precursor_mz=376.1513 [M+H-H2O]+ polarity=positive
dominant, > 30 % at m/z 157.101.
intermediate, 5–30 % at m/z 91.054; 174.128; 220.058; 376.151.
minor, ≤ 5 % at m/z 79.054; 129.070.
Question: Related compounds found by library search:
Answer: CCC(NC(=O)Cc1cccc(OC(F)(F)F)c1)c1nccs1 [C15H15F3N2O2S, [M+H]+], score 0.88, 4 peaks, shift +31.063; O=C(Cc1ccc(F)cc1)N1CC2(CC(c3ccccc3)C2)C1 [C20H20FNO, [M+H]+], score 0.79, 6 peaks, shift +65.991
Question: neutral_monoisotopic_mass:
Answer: 393.1552
Question: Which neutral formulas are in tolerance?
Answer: C21H22F3NO3 (-1.5 ppm), C15H30ClF2NO4S (-1.6 ppm), C10H25ClFN7O6 (+1.8 ppm), C15H27ClF3NO5 (+4.1 ppm), C14H27F3NO6P (+4.5 ppm); 60 CHNOPSFCl formulas within 5 ppm
Question: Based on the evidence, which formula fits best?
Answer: C21H22F3NO3
Question: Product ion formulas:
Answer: 220.058 C9H9F3NO2+; 174.128 C12H16N+; 157.101 C12H13+; 129.070 C10H9+; 91.054 C7H7+; 79.054 C6H7+
Question: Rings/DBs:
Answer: 10
Question: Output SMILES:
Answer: O=C(Cc1ccc(OC(F)(F)F)cc1)NC1CCC(O)(c2ccccc2)CC1
Question: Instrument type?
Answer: Orbitrap ID-X
Question: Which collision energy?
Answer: NCE 20
